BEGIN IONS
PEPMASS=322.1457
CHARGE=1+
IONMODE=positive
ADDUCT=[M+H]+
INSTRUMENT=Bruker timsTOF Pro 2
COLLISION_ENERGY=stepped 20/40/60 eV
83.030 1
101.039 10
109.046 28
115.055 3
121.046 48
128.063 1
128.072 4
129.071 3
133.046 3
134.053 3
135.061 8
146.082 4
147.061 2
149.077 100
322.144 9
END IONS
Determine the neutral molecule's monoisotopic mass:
321.1376
Base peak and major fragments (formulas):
149.077 C10H10F+; 135.061 C9H8F+; 121.046 C8H6F+; 109.046 C7H6F+; 101.039 C8H5+
Deduce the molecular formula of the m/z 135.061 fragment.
C9H8F+
Neutral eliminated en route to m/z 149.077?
C7H11NO4
Based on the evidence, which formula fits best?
C17H20FNO4
Assigned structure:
O=C(O)CC1CN(C(=O)C2(c3ccc(F)cc3)CCC2)CCO1
